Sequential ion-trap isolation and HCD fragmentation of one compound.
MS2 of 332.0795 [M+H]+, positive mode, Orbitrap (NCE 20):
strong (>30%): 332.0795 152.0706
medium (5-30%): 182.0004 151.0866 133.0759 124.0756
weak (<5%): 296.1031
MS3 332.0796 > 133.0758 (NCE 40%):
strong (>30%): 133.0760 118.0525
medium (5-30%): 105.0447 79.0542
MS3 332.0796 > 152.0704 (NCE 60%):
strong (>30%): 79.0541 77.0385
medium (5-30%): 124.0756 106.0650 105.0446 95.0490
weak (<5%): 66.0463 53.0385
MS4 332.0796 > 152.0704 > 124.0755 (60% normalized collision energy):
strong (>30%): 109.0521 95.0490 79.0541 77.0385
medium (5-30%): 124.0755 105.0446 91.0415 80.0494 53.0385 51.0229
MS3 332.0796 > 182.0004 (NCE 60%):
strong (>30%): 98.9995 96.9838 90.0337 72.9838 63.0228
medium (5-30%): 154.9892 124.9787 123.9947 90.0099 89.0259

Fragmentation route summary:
C16H15ClN3O3+ -(C8H6ClNO3)-> C8H9N2+
C16H15ClN3O3+ -(C8H10N2O)-> C8H5ClNO2+
State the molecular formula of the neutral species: C16H14ClN3O3. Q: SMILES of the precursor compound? c12cc(C=NNC(=O)c3ccc(CC)cn3)c(Cl)cc1OCO2.
